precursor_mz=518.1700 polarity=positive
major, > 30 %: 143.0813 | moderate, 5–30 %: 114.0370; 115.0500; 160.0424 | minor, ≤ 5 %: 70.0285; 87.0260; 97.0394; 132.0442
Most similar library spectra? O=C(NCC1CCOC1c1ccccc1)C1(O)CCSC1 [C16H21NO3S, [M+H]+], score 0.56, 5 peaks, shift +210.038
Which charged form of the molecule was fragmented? [M+H]+
If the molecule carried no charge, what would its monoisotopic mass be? 517.1631
Candidate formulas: C15H28F5N5O7S (-0.5 ppm), C23H27N5O7S (-0.8 ppm), C26H27Cl2F2N5 (+3.0 ppm); 211 CHNOPSFCl formulas within 5 ppm
Molecular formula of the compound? C23H27N5O7S
Compound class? Carboxylic acids and derivatives / Amino acids, peptides, and analogues
Predicted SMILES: C(NC(=O)N1CCN(CC)C(=O)C1=O)(C(=O)NC1C(=O)N2C1SC(C)(C)C2C(=O)O)c1ccccc1
Name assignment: piperacillin
MS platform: Orbitrap ID-X
Energy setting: 60% (normalized)
